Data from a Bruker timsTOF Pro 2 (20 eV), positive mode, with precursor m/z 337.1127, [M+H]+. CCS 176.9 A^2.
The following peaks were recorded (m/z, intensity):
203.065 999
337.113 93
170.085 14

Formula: C18H16N4OS. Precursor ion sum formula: C18H17N4OS+. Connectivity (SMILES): Cc1ccccc1Nc1nc(Cn2ccc(C)c(C#N)c2=O)cs1. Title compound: 4-methyl-1-({2-[(2-methylphenyl)amino]-1,3-thiazol-4-yl}methyl)-2-oxo-1,2-dihydropyridine-3-carbonitrile.
